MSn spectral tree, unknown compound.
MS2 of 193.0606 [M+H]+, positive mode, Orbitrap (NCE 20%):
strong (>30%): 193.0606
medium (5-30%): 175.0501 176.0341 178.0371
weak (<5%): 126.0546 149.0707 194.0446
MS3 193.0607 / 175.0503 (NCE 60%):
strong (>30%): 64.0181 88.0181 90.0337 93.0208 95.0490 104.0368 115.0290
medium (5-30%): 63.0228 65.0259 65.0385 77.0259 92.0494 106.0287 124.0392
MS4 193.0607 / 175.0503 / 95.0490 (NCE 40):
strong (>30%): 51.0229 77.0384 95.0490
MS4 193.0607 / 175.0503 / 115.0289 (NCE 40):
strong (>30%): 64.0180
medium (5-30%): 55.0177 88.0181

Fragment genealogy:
C9H9N2O3+, minus H2O gives C9H7N2O2+, minus C2H4O2 gives C7H3N2+
Molecular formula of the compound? C9H8N2O3. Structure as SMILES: c1nn2c(OC)cccc2c1C(=O)O.
